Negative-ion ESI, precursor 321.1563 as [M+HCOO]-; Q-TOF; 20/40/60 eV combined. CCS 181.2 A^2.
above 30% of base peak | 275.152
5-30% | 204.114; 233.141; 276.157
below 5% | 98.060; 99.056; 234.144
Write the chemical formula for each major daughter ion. 275.152 C14H19N4O2-, 233.141 C12H17N4O-, 204.114 C11H14N3O-
Label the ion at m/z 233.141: C12H17N4O-
Which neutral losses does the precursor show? CH2O2 (formic acid from the adduct) to 275.152
Formula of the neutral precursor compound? C14H20N4O2
Which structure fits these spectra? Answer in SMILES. CC(=O)N1CC(C(=O)NC2CCCc3nn(C)cc32)C1
Proposed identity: 1-acetyl-N-(2-methyl-4,5,6,7-tetrahydro-2H-indazol-4-yl)azetidine-3-carboxamide
